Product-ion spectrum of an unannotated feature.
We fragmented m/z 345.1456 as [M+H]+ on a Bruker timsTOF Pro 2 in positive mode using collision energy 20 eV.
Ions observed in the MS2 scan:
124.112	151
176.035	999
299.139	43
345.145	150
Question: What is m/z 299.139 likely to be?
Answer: C17H19N2O3+
Question: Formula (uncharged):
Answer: C18H20N2O5
Question: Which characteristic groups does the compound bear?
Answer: carboxylic acid, amide, lactam, benzene ring, pyrrolidine
Question: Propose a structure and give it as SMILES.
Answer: O=C1COc2cc(C(=O)N3C(C(=O)O)CC4CCCCC43)ccc2N1
Question: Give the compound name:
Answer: 1-(3-oxo-3,4-dihydro-2H-1,4-benzoxazine-7-carbonyl)-octahydro-1H-indole-2-carboxylic acid
